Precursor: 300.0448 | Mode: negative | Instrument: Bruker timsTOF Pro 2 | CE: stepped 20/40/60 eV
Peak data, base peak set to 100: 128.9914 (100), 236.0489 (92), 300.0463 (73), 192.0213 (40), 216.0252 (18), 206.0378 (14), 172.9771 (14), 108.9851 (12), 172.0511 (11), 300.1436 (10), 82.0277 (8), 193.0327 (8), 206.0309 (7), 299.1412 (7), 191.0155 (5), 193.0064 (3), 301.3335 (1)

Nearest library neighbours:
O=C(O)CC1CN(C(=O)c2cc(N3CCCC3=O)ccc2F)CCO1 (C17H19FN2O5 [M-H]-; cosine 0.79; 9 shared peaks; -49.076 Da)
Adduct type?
[M-H]-
Possible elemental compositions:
C13H13ClFNO4 (+1.2 ppm), C9H12ClN7OS (+2.7 ppm), C11H9F2N3O5 (+3.5 ppm), C10H10F2N5O2P (-6.4 ppm); 55 CHNOPSFCl formulas within 10 ppm
Give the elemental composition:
C13H13ClFNO4
Give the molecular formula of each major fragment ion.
236.0489 C12H11ClNO2-; 192.0213 C10H7ClNO-; 128.9914 C6H3ClF-
What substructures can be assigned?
carboxylic acid, amide, benzene ring, morpholine, aryl fluoride, aryl chloride
Known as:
2-[4-(4-chloro-2-fluorobenzoyl)morpholin-2-yl]acetic acid
Inferred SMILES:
O=C(O)CC1CN(C(=O)c2ccc(Cl)cc2F)CCO1
